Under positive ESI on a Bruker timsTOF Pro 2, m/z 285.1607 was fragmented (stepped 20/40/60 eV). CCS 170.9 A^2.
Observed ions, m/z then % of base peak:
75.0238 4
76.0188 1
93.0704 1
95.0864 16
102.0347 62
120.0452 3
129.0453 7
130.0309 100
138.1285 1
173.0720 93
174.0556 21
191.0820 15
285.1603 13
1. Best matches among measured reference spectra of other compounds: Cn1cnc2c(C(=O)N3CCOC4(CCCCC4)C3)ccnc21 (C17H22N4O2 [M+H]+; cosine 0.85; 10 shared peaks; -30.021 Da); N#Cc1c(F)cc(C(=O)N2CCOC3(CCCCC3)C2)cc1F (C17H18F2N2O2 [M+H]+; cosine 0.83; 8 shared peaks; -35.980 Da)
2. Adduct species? [M+H]+
3. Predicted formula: C17H20N2O2
4. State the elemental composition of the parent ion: C17H21N2O2+
5. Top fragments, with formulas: 173.0720 C10H9N2O+; 130.0309 C8H4NO+; 102.0347 C7H4N+
6. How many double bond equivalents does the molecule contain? 9
7. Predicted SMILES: N#Cc1cccc(C(=O)N2CCOCC23CCCCC3)c1
